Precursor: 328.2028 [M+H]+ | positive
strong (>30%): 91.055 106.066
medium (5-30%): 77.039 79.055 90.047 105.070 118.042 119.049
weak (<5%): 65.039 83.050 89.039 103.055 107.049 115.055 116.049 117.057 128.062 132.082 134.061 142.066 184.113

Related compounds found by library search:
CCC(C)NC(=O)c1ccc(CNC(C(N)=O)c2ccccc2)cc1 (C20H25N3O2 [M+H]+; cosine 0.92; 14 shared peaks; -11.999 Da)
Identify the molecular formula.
C19H25N3O2
Write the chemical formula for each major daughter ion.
106.066 C7H8N+, 91.055 C7H7+, 90.047 C7H6+, 79.055 C6H7+, 77.039 C6H5+
Motif-indicating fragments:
91.055 = benzyl/tropylium; 77.039 = phenyl
Proposed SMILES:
Cc1cc(C)n(Cc2ccc(C(=O)NC3COCC3(C)C)cc2)n1
Which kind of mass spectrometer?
Bruker timsTOF Pro 2
Collision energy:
60 eV
CCS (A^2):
192.6
